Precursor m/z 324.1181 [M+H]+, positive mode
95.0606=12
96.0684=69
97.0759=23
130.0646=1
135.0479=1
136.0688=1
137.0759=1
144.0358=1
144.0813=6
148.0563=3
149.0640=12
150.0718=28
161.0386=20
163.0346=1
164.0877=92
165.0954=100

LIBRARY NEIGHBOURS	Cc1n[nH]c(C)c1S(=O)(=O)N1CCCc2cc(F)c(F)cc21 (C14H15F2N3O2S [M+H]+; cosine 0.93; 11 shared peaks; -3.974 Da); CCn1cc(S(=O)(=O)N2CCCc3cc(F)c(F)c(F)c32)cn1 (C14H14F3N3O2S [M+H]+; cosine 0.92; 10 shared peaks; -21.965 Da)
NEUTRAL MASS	323.1104
CANDIDATE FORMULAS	C15H18FN3O2S (+1.4 ppm), C14H17N3O6 (-2.8 ppm), C10H18F5N3OS (+5.4 ppm), C9H18ClF4N5O (-8.6 ppm), C20H18ClNO (+9.7 ppm); 54 CHNOPSFCl formulas within 10 ppm
FORMULA	C15H18FN3O2S
FRAGMENTS	164.0877 C10H11FN+, 150.0718 C9H9FN+, 96.0684 C5H8N2+
RDBE	8
SMILES	C1CCN(S(=O)(=O)c2cnn(C)c2C)c2c1ccc(C)c2F
NAME	1-[(1,5-dimethyl-1H-pyrazol-4-yl)sulfonyl]-8-fluoro-7-methyl-1,2,3,4-tetrahydroquinoline
INSTRUMENT	Bruker timsTOF Pro 2
COLLISION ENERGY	40 eV
CCS	172.2
